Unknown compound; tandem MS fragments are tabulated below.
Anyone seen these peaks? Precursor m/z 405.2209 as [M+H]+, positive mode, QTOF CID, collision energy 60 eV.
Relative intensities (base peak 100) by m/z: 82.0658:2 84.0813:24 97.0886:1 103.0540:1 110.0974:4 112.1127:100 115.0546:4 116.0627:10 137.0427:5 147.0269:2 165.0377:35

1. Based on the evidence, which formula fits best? C22H32N2O3S
2. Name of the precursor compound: N-cyclopropyl-3-(2,3-dihydro-1H-indene-5-sulfonyl)-N-(1-ethylpiperidin-4-yl)propanamide
3. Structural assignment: O=C(CCS(=O)(=O)c1ccc2c(c1)CCC2)N(C1CC1)C1CCN(CC)CC1
